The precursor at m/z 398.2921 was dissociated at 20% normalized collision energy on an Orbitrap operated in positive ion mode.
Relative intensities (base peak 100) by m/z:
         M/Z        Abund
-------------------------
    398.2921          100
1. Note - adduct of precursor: [M+H]+
2. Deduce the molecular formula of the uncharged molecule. C23H35N5O
